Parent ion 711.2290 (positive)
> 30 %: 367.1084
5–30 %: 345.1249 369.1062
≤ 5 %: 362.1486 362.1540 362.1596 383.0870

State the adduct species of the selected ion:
[2M+Na]+
Chemical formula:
C18H20N2O3S
Fragmentation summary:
367.1084 C18H20N2NaO3S+
DBE:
10
MS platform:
Bruker timsTOF Pro 2
CE:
20 eV
Collision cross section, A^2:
250.9
